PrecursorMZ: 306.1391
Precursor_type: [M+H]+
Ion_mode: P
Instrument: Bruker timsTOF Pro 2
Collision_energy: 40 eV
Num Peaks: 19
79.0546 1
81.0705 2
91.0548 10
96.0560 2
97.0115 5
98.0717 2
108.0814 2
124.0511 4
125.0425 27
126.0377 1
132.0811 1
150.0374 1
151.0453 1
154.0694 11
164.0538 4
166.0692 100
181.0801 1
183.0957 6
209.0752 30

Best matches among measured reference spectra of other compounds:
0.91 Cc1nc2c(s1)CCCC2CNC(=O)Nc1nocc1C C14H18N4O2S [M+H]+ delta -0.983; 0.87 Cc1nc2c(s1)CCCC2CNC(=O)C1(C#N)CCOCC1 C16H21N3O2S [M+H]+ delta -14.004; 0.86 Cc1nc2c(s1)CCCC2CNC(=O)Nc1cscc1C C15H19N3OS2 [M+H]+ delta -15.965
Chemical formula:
C14H19N5OS
Predicted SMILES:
Cc1nc2c(s1)CCCC2CNC(=O)Nc1cnn(C)c1
